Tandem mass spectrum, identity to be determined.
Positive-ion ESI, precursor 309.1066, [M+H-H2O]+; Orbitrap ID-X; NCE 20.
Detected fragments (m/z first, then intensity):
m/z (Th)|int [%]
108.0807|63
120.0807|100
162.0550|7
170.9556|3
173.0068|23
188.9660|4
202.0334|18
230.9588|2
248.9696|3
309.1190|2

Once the [M+H-H2O]+ adduct is accounted for, M = 309.1066 + 17.0033 = 326.1099 Da.
Of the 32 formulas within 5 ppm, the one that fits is C15H19FN2O3S (-0.5 ppm, RDBE 7).
Identify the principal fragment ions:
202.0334 C8H9FNO2S+, loss of C7H9N
173.0068 C7H6FO2S+, loss of C8H12N2
120.0807 C8H10N+, loss of C7H8FNO2S
108.0807 C7H10N+, loss of C8H8FNO2S
Assign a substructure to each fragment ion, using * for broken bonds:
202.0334 *CNS(=O)(=O)c1ccc(F)c(C)c1
173.0068 *S(=O)(=O)c1ccc(F)c(C)c1
120.0807 *CCC(*)c1cccn1C
108.0807 *CC(*)c1cccn1C
The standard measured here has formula C15H19FN2O3S and structure Cc1cc(S(=O)(=O)NCCC(O)c2cccn2C)ccc1F.
